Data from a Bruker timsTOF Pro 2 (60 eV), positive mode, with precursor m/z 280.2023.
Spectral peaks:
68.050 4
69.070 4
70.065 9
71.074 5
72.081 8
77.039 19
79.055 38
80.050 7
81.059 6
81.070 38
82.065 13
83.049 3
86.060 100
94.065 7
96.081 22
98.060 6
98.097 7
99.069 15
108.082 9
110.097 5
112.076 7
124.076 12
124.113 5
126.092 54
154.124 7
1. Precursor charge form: [M+H]+
2. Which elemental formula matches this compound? C15H25N3O2
3. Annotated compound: 4-[(5-tert-butyl-1,2,4-oxadiazol-3-yl)methyl]-2-cyclobutylmorpholine
4. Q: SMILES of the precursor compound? CC(C)(C)c1nc(CN2CCOC(C3CCC3)C2)no1
